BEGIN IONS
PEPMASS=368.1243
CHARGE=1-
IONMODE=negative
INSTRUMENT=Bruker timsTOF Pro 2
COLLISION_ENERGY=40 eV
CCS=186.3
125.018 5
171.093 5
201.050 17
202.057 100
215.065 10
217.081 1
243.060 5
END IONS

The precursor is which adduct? [M-H]-
For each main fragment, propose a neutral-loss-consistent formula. 243.060 C13H11N2OS-; 215.065 C12H11N2S-; 202.057 C11H10N2S-; 171.093 C11H11N2-; 125.018 C5H5N2S-
m/z 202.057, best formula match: C11H10N2S-
Mass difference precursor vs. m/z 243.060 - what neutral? C7H8FN
Determine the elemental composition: C20H20FN3OS
Does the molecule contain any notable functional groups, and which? amide, thioether, benzene ring, imidazole, aryl fluoride
Structure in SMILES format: Fc1ccccc1CNC(=O)CSc1nc(Cc2ccccc2)c(C)[nH]1
